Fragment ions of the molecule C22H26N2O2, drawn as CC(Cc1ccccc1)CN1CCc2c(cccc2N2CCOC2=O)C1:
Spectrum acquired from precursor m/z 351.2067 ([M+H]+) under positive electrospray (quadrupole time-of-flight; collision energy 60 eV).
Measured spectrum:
91.055	100	C7H7+
130.066	28	C9H8N+
131.073	20	C9H9N+
115.055	19	C9H7+
116.062	13	C9H8+
158.097	11	C11H12N+
118.066	11	C8H8N+
143.074	10	C10H9N+
117.058	10	C8H7N+
117.070	8	C9H9+
105.071	7	C8H9+
146.096	6	C10H12N+
190.086	4	C11H12NO2+
202.088	3	C12H12NO2+
77.040	3	C6H5+
156.082	3	C11H10N+
Collision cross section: 178.3
